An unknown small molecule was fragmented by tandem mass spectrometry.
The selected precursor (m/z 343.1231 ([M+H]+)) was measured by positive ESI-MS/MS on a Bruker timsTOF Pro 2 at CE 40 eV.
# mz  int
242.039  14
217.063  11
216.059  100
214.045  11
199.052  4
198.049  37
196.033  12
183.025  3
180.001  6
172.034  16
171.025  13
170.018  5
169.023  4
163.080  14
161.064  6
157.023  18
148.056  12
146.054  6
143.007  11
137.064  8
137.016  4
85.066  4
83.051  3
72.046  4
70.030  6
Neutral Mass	342.1146
Precursor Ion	C16H21ClFN2O3+
Formula	C16H20ClFN2O3
Groups	urea, benzene ring, morpholine, aryl fluoride, aryl chloride
Smiles	c1(Cl)cc(C2CN(C(=O)NCC3CCCO3)CCO2)ccc1F
Name	2-(3-chloro-4-fluorophenyl)-N-[(oxolan-2-yl)methyl]morpholine-4-carboxamide
